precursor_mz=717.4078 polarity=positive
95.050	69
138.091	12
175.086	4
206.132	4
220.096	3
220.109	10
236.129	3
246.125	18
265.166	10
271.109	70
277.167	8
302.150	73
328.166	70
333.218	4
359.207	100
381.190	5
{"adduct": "[2M+H]+", "formula": "C19H26N4O3", "smiles": "CCN(Cc1occc1C)C(=O)C1CCC(=O)N(C)C1c1ccnn1C", "instrument": "Bruker timsTOF Pro 2", "collision_energy": "40 eV", "ccs": "276.2"}
